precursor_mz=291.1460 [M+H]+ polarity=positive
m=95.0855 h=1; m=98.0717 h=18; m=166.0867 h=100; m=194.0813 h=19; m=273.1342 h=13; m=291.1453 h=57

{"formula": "C14H18N4O3", "neutral_losses": "H2O (water) to 273.1342", "smiles": "Cn1ccc(NC(=O)CN2C(=O)C3CCCCC3C2=O)n1", "instrument": "Bruker timsTOF Pro 2", "collision_energy": "20 eV", "ccs": "234.6"}
